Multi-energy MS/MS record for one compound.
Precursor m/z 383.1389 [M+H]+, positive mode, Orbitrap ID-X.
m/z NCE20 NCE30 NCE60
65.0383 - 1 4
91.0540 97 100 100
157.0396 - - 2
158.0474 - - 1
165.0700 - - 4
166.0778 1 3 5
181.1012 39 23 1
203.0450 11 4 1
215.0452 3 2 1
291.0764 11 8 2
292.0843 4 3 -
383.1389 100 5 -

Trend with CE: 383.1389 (C24H19N2O3+) dominant early, 91.0540 (C7H7+) dominant late.
1. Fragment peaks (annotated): 291.0764 C17H11N2O3+, 203.0450 C10H7N2O3+, 91.0540 C7H7+
2. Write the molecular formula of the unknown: C24H18N2O3
3. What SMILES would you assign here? N#Cc1c[nH]c2cc(OCc3ccccc3)c(OCc3ccccc3)cc2c1=O
